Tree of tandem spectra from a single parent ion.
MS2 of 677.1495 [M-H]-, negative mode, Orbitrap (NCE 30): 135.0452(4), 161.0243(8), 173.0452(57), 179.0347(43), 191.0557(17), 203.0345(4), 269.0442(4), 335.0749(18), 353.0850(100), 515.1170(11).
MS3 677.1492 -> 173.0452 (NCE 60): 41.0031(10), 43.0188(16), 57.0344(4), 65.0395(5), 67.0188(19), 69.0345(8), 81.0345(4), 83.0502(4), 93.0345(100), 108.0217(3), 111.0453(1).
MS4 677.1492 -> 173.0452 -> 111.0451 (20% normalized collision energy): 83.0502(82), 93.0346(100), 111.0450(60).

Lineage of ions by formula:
C34H29O15- -(C27H20O10)-> C7H9O5- -(CH2O3)-> C6H7O2-
Q: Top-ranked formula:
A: C34H30O15
Q: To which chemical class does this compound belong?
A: Organic oxygen compounds > Organooxygen compounds > Alcohols and polyols
Q: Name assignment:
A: 3,4,5-tricaffeoylquinic acid
Q: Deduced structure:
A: O=C(C=Cc1ccc(O)c(O)c1)OC1CC(O)(C(=O)O)CC(OC(=O)C=Cc2ccc(O)c(O)c2)C1OC(=O)C=Cc1ccc(O)c(O)c1
Q: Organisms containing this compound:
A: Ipomoea batatas, Artemisia annua
